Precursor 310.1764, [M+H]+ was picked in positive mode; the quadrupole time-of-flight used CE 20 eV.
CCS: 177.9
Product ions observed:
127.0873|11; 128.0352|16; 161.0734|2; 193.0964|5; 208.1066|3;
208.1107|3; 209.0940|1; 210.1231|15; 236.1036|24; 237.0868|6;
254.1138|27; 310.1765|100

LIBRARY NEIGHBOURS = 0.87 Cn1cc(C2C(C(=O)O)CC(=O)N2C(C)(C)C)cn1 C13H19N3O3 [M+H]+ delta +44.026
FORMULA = C15H23N3O4
FRAGMENTS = 254.1138 C11H16N3O4+; 236.1036 C11H14N3O3+; 128.0352 C5H6NO3+
NEUTRAL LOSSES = C4H8 (butene) to 254.1138
RDBE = 6
SMILES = COCCn1cc(C2C(C(=O)O)CC(=O)N2C(C)(C)C)cn1
